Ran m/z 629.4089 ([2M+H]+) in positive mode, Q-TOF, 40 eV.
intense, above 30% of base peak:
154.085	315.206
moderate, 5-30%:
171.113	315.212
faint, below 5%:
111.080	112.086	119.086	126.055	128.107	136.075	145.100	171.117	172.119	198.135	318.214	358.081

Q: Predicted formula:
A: C19H26N2O2
Q: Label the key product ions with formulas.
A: 315.206 C19H27N2O2+; 172.119 C8H16N2O2+; 171.113 C8H15N2O2+; 154.085 C8H12NO2+; 128.107 C7H14NO+
Q: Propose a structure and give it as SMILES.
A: C1N(C(=O)NCC2(c3ccccc3C)CC2)CCC12CCOC2
